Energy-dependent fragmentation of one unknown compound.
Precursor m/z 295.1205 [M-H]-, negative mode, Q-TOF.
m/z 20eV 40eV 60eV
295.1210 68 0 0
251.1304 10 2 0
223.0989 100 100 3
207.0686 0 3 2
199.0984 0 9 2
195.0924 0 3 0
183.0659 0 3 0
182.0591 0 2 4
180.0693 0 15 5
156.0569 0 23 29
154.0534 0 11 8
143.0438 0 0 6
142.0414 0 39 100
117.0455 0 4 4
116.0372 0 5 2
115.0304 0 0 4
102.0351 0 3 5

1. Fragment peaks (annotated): 223.0989 C13H11N4-
2. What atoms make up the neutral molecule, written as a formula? C16H16N4O2
3. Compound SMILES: O=C(O)CCCc1nc2ccccc2c2nc(C3CC3)nn12
